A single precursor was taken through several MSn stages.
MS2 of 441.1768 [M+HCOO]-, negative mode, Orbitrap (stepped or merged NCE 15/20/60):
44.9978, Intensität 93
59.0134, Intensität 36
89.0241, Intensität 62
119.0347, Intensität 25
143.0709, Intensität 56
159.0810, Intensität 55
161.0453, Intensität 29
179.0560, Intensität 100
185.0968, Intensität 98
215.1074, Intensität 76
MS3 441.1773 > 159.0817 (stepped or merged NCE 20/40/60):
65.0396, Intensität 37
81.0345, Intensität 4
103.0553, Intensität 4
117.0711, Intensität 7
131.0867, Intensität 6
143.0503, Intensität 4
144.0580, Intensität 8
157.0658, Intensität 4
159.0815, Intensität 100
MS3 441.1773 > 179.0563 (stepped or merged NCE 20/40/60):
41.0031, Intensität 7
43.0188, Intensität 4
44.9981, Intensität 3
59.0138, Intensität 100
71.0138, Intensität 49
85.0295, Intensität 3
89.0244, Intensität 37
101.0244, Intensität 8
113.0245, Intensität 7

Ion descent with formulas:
C21H29O10- -(C10H18O9)-> C11H11O-
C21H29O10- -(C15H18O4)-> C6H11O6-
What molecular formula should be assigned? C20H28O8
What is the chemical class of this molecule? Fatty Acyls
What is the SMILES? CC=CC#CC#CC(O)C(C=CCCCO)OC1OC(CO)C(O)C(O)C1O
Compound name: Lobetyolin
What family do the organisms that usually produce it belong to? Campanulaceae
